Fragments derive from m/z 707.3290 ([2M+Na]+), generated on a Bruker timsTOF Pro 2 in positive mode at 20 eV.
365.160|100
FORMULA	C18H22N4O3
PRECURSOR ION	C36H44N8NaO6+
